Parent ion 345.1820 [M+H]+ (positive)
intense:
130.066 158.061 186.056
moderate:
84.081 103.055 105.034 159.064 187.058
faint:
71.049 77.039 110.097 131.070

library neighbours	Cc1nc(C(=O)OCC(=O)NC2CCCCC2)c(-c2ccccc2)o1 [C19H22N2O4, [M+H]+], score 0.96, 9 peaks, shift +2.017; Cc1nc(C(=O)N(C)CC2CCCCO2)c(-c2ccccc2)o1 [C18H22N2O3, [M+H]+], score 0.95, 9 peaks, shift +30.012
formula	C19H24N2O4
precursor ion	C19H25N2O4+
fragments	186.056 C11H8NO2+, 158.061 C10H8NO+, 130.066 C9H8N+
diagnostic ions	77.039 = phenyl
smiles	COCC1CN(C(=O)c2nc(C)oc2-c2ccccc2)CC(C)(C)O1
name	6-(methoxymethyl)-2,2-dimethyl-4-(2-methyl-5-phenyl-1,3-oxazole-4-carbonyl)morpholine
instrument	Bruker timsTOF Pro 2
collision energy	40 eV
ccs	180.0
